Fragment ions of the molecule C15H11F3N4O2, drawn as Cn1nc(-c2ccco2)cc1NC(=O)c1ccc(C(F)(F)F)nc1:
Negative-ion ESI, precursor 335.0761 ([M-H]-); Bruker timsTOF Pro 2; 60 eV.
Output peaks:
strong (>30%): 68.9952 [CF3-] 146.0224 [C6H3F3N-]
medium (5-30%): 76.0188 [C5H2N-]
Ion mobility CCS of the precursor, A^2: 174.7
